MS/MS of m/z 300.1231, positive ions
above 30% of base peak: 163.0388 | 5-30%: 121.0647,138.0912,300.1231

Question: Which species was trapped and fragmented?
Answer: [M+H]+
Question: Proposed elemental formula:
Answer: C17H17NO4
Question: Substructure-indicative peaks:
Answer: 163.0388 = caffeoyl acylium
Question: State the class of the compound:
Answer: Phenylpropanoids and polyketides / Cinnamic acids and derivatives
Question: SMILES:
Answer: O=C(C=Cc1ccc(O)c(O)c1)NCCc1ccc(O)cc1
Question: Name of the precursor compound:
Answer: n-trans-caffeoyltyramine
Question: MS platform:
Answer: Orbitrap ID-X
Question: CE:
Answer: NCE 20%
